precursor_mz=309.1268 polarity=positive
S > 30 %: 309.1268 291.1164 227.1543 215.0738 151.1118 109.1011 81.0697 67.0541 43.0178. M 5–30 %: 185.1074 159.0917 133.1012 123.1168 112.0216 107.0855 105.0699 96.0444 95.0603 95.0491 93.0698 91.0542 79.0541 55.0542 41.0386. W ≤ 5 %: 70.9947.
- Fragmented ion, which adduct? [M+H]+
- Formula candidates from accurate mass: C15H20N2O3S (+0.2 ppm), C13H22F2N2S2 (+0.9 ppm), C16H13FN6 (+3.1 ppm); 18 CHNOPSFCl formulas within 5 ppm
- Formula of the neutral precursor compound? C15H20N2O3S
- Formula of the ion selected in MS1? C15H21N2O3S+
- Peak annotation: 151.1118 C10H15O+; 109.1011 C8H13+; 81.0697 C6H9+
- What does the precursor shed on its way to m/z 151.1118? C5H6N2O2S
- Substructure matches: ketone; sulfonamide; pyridine
- Structure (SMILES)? CC1(C)C2CCC1(CS(=O)(=O)Nc1ccccn1)C(=O)C2
- Instrument: Orbitrap ID-X, MSn scans merged into one pseudo-MS2
- Collision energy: merged NCE 20/30/40/60
